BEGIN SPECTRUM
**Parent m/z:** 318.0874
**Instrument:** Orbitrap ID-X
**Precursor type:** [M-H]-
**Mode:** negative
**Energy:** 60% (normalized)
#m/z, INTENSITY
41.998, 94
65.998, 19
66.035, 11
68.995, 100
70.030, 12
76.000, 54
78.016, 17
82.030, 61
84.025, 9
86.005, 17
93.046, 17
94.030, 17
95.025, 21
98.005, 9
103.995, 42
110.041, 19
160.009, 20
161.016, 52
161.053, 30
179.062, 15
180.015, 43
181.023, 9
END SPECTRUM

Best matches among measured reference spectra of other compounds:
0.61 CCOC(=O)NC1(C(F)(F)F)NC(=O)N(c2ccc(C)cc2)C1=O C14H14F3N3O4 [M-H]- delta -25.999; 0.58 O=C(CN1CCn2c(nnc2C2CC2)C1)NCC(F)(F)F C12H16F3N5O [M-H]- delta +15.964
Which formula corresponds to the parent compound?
C13H13F4N3O2
Diagnostic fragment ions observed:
41.998 = cyanate
functional_groups:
amide, urea, benzene ring, trifluoromethyl, aryl fluoride
Predicted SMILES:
O=C(CN1CCN(c2ccc(F)cc2)C1=O)NCC(F)(F)F
